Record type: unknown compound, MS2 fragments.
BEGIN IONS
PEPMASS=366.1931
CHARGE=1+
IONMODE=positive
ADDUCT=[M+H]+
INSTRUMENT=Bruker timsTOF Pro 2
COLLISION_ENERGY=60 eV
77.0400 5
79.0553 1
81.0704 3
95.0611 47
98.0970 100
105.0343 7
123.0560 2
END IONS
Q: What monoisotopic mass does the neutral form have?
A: 365.1852
Q: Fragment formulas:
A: 105.0343 C7H5O+; 98.0970 C6H12N+; 95.0611 C5H7N2+; 77.0400 C6H5+
Q: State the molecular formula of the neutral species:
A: C20H23N5O2
Q: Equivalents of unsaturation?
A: 12
Q: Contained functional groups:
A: amide, benzene ring, pyrazole
Q: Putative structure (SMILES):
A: Cn1cc(CC(=O)N2CCCCCC2c2noc(-c3ccccc3)n2)cn1
Q: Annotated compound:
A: 2-(1-methyl-1H-pyrazol-4-yl)-1-[2-(5-phenyl-1,2,4-oxadiazol-3-yl)azepan-1-yl]ethan-1-one
